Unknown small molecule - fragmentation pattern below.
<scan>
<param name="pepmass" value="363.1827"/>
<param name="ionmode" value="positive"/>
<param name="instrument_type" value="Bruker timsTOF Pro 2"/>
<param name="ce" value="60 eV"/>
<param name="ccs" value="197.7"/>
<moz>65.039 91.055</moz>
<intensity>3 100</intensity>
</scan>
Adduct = [M+H]+
Formula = C21H22N4O2
Smiles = O=C(NCC1CCCO1)c1cn(Cc2ccccc2)nc1-c1cccnc1
